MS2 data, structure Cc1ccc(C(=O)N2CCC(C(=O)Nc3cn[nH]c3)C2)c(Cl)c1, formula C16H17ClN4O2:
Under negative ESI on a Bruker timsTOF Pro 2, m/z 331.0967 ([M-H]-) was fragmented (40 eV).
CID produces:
|| M/Z || INTENSITY || Annotation ||
|| 67.0183 || 3 || C4H3O- ||
|| 82.0410 || 42 || C3H4N3- ||
|| 94.0410 || 29 || C4H4N3- ||
|| 108.0202 || 83 || C4H2N3O- ||
|| 109.0276 || 8 ||  ||
|| 150.0670 || 100 || C7H8N3O- ||
|| 162.0662 || 8 || C8H8N3O- ||
|| 179.0953 || 13 ||  ||
|| 205.0737 || 7 || C9H9N4O2- ||
|| 331.0946 || 4 || C16H16ClN4O2- ||
